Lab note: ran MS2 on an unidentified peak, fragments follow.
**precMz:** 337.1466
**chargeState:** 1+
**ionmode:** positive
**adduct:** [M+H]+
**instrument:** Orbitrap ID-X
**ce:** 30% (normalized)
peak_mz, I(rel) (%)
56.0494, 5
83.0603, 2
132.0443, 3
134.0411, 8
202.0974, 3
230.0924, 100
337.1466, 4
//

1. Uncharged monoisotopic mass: 336.1398
2. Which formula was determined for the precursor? C16H19F2N4O2+
3. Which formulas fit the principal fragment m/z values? 230.0924 C12H12N3O2+; 134.0411 C5H6F2NO+; 56.0494 C3H6N+
4. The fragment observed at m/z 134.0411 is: C5H6F2NO+
5. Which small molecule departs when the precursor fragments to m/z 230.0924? C4H7F2N
6. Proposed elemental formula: C16H18F2N4O2
7. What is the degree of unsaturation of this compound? 9
8. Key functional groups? urea, benzene ring, pyrrolidine, pyrazole
9. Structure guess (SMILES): Cc1c(NC(=O)N2CCC(F)(F)C2)c(=O)n(-c2ccccc2)n1C
